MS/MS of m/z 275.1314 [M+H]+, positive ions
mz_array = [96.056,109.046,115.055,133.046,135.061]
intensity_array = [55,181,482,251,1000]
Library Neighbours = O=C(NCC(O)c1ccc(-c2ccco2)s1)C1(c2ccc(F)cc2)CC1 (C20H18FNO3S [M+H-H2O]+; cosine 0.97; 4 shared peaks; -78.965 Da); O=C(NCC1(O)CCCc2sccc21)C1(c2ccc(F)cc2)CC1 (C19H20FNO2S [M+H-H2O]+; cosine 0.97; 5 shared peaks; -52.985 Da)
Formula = C14H15FN4O
Groups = amide; benzene ring; aryl fluoride
Name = 1-(2-fluorophenyl)-N-[1-(1H-1,2,4-triazol-3-yl)ethyl]cyclopropane-1-carboxamide
Smiles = CC(NC(=O)C1(c2ccccc2F)CC1)c1nc[nH]n1
Instrument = Bruker timsTOF Pro 2
Collision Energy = 40 eV
